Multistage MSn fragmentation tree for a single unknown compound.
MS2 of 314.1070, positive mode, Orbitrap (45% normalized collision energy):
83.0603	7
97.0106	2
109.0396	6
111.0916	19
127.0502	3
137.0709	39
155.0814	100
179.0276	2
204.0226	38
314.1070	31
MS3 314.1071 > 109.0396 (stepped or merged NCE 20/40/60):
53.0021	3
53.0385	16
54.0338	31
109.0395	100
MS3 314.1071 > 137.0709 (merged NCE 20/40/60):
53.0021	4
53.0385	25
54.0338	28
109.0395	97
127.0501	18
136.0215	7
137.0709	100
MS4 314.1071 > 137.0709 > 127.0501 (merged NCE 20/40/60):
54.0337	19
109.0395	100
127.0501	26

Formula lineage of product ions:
C15H16N5OS+ -(C10H11N3S)-> C5H5N2O+
C15H16N5OS+ -(C8H7N3S)-> C7H9N2O+
{"adduct": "[M+H]+", "formula": "C15H15N5OS", "smiles": "CCn1nc(C(=O)Nc2nc(-c3cccnc3)cs2)cc1C"}
